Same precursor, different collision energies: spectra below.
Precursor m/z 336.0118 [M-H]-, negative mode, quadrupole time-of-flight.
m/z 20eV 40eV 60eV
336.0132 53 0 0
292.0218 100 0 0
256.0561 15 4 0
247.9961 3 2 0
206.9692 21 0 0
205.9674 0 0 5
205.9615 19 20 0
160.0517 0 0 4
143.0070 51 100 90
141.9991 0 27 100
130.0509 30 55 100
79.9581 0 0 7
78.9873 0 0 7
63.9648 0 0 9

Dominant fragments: 292.0218 C11H12ClFNO3S-, 206.9692 C7H5ClFO2S-, 205.9615 C7H4ClFO2S-, 143.0070 C7H5ClF-, 130.0509 C5H8NO3-. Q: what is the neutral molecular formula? C12H13ClFNO5S. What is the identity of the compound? 4-[(2-chloro-5-fluorophenyl)methanesulfonyl]morpholine-3-carboxylic acid. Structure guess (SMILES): S(=O)(=O)(Cc1cc(F)ccc1Cl)N1CCOCC1C(=O)O.
